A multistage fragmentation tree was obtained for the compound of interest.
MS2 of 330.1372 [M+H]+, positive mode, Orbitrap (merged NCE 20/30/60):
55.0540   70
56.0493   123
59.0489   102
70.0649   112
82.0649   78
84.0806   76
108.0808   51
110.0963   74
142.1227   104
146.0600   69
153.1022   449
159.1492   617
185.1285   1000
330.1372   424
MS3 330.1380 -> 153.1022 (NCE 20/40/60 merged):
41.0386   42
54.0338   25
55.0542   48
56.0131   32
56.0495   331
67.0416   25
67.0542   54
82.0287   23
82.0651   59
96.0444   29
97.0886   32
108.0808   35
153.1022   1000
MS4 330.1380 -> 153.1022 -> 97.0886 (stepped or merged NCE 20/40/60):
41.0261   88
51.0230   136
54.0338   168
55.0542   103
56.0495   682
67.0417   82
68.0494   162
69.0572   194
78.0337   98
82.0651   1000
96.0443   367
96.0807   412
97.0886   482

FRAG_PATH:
C15H22ClFN3O2+ -(C7H9ClFNO)-> C8H13N2O+ -(C2H2NO)-> C6H11N+
FORMULA: C15H21ClFN3O2
SMILES: COCCN1CCC(CNC(=O)Nc2ccc(F)c(Cl)c2)C1
